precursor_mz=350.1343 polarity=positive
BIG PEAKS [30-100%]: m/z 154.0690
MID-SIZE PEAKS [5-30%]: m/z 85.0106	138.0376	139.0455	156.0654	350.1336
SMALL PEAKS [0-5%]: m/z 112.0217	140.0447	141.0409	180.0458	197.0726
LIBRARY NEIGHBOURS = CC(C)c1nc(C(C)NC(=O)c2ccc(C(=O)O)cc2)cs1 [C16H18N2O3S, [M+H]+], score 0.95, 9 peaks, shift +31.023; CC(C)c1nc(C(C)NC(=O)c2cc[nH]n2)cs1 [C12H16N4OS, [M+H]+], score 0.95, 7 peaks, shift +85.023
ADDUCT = [M+H]+
FORMULA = C17H20FN3O2S
FRAGMENTS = 180.0458 C9H7FNO2+; 154.0690 C8H12NS+; 139.0455 C7H9NS+; 138.0376 C7H8NS+
SMILES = CC(=O)Nc1ccc(F)c(C(=O)NC(C)c2csc(C(C)C)n2)c1
INSTRUMENT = Bruker timsTOF Pro 2
COLLISION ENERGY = stepped 20/40/60 eV
CCS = 183.2
